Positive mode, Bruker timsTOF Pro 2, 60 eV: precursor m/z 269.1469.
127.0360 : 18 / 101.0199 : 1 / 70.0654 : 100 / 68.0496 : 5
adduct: [M+H]+
formula: C14H18F2N2O
fragments: 127.0360 C7H5F2+; 70.0654 C4H8N+; 68.0496 C4H6N+
groups: amide; secondary amine; benzene ring; pyrrolidine; aryl fluoride
smiles: CC(CNC(=O)C1CCCN1)c1ccc(F)c(F)c1
